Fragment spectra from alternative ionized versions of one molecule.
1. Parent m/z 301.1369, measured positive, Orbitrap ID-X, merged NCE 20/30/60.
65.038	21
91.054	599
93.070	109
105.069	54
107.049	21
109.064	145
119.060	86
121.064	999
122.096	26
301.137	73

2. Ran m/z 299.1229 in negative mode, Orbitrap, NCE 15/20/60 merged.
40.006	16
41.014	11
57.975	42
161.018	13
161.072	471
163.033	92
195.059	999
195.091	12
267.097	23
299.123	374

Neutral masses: 300.1296 from 301.1369 as [M+H]+, 300.1302 from 299.1229 as [M-H]-.
Assigned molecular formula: C17H20N2OS. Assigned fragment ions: from the [M+H]+ precursor, 121.064 C8H9O+; 109.064 C7H9O+; 105.069 C8H9+; 93.070 C7H9+; 91.054 C7H7+. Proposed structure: C(=S)(NCCc1ccccc1)NCc1ccccc1OC.
